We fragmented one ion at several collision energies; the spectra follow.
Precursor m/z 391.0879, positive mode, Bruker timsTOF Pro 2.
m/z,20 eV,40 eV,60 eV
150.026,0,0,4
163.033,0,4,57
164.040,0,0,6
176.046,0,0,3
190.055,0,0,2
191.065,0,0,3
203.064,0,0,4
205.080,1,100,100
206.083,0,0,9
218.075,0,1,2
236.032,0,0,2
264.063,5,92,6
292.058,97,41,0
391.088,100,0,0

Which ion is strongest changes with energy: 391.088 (C15H18F3N4OS2+) at the low end, 205.080 (C11H13N2S+) at the high end.
Q: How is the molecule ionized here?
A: [M+H]+
Q: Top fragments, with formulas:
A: 292.058 C13H14N3OS2+, 205.080 C11H13N2S+
Q: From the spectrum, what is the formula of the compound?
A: C15H17F3N4OS2
Q: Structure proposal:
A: CC1CCc2c(sc3nc(SCC(=O)NCC(F)(F)F)nc(N)c23)C1
